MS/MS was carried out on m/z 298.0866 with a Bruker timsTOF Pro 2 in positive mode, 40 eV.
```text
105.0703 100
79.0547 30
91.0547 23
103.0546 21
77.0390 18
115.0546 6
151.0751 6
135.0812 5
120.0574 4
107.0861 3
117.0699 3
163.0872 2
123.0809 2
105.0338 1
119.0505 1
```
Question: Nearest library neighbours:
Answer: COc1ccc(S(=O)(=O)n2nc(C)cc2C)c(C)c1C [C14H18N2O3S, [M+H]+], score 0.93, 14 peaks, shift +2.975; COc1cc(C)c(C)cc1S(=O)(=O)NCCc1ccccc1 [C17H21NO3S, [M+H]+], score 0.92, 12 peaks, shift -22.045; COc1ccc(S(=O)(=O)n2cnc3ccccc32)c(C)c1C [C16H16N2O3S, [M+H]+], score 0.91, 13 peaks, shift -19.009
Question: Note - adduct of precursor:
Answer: [M+H]+
Question: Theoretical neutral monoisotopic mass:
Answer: 297.0783
Question: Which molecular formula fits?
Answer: C12H15N3O4S
Question: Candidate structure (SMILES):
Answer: COc1c(C)cc(S(=O)(=O)Nc2nnc(C)o2)cc1C
Question: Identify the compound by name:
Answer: 4-methoxy-3,5-dimethyl-N-(5-methyl-1,3,4-oxadiazol-2-yl)benzene-1-sulfonamide
